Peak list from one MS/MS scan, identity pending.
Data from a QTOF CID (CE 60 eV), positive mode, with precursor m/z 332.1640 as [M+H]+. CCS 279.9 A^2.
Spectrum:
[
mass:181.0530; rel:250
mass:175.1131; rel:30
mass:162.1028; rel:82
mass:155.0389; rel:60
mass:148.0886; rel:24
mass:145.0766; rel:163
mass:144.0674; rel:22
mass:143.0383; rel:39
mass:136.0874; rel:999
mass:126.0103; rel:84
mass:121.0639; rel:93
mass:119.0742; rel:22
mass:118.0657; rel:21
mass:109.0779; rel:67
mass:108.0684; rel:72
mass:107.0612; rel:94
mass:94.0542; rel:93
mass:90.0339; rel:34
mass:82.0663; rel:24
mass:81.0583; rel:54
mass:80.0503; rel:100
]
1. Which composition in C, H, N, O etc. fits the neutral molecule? C17H22ClN5
2. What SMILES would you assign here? CCc1cc(N2CCC(Nc3nccc(C)c3Cl)CC2)ncn1
